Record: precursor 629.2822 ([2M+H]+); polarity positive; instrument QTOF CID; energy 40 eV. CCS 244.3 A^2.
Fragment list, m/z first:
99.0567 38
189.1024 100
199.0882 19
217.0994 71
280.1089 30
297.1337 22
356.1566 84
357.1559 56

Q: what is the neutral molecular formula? C16H18N4O3
Structure, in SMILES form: Cc1cc(NC(=O)C(C)Nc2ccc3c(c2)NC(=O)CC3)no1
